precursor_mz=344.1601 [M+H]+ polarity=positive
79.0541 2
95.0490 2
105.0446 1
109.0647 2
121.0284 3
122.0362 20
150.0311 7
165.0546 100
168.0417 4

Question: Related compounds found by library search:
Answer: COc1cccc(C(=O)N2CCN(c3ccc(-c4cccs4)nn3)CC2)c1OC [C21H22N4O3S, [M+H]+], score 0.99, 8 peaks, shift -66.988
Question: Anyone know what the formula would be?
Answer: C18H21N3O4
Question: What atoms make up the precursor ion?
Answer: C18H22N3O4+
Question: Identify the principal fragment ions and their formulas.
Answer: 165.0546 C9H9O3+; 150.0311 C8H6O3+; 122.0362 C7H6O2+
Question: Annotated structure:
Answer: O(C)c1c(OC)cccc1C(=O)N1CCCC(Oc2cccnn2)C1
Question: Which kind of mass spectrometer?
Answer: Orbitrap ID-X
Question: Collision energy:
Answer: NCE 60
